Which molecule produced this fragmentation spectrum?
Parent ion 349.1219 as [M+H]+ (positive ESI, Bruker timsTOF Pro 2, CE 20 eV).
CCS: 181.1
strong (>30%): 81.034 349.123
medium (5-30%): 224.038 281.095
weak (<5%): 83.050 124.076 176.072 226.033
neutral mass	348.1144
precursor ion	C17H21N2O4S+
fragments	281.095 C13H17N2O3S+, 224.038 C10H10NO3S+, 81.034 C5H5O+
formula	C17H20N2O4S
rdbe	9
groups	lactam, sulfonamide, benzene ring, furan
name	N-ethyl-N-[(furan-3-yl)methyl]-3,3-dimethyl-2-oxo-2,3-dihydro-1H-indole-5-sulfonamide
smiles	CCN(Cc1ccoc1)S(=O)(=O)c1ccc2c(c1)C(C)(C)C(=O)N2
